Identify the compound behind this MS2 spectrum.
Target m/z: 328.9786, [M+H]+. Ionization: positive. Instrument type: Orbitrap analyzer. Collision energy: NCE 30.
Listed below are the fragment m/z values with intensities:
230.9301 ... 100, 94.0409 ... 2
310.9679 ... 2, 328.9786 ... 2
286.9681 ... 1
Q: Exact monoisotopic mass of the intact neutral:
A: 327.9709
Q: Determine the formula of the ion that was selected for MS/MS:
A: C11H10IN2O2+
Q: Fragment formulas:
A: 230.9301 C7H4IO+
Q: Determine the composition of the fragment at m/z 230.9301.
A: C7H4IO+
Q: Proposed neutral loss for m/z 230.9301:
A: C4H6N2O
Q: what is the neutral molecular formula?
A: C11H9IN2O2
Q: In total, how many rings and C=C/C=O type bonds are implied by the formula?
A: 8
Q: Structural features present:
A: amide, benzene ring
Q: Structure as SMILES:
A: Cc1cc(NC(=O)c2ccccc2I)no1
